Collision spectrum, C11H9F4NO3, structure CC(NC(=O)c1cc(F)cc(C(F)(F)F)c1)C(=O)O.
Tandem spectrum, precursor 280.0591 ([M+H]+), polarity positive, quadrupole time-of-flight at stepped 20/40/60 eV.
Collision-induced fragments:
113.0202 4
143.0110 3
163.0176 62
191.0128 100
234.0543 21
CCS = 157.3
